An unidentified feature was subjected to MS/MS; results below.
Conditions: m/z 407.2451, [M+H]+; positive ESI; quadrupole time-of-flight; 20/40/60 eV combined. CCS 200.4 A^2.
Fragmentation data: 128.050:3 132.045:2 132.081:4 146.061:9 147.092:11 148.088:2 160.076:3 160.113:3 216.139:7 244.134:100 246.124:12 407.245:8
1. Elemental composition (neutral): C24H30N4O2
2. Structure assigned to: 1-(5-methyl-2,3,4,5-tetrahydro-1H-1-benzazepin-1-yl)-4-[4-(pyridin-2-yl)piperazin-1-yl]butane-1,4-dione
3. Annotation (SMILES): CC1CCCN(C(=O)CCC(=O)N2CCN(c3ccccn3)CC2)c2ccccc21
